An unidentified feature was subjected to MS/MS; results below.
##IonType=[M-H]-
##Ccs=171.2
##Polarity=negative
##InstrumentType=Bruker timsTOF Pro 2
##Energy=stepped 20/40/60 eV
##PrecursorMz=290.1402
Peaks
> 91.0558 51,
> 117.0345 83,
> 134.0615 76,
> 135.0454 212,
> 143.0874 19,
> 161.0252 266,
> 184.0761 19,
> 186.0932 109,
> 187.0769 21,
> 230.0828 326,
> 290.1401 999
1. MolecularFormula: C16H21NO4
2. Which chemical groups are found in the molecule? carboxylic acid, amide, benzene ring
3. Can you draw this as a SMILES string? CC(C)OC1(C)CC1NC(=O)Cc1cccc(C(=O)O)c1
4. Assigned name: rac-3-({[(1R,2S)-2-methyl-2-(propan-2-yloxy)cyclopropyl]carbamoyl}methyl)benzoic acid
